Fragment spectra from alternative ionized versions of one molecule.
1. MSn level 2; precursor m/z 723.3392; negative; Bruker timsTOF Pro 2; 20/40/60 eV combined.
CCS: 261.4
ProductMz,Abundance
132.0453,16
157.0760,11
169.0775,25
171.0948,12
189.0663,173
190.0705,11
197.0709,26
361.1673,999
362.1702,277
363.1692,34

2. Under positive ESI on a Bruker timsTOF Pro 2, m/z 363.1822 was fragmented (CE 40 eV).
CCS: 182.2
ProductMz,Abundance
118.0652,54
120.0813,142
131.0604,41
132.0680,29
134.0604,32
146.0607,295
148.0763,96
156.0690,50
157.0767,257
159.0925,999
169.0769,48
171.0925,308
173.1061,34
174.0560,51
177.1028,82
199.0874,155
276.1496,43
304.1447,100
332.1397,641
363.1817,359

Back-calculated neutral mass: 362.1732 from 723.3392 as [2M-H]-; 362.1749 from 363.1822 as [M+H]+.
Question: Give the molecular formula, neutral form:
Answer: C21H22N4O2
Question: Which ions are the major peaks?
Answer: from the [2M-H]- precursor, 361.1673 C21H21N4O2-, 189.0663 C10H9N2O2-
Question: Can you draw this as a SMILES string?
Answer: CNC(=O)c1cccc(NC(=O)Cn2c(C3CC3)nc3ccccc32)c1C
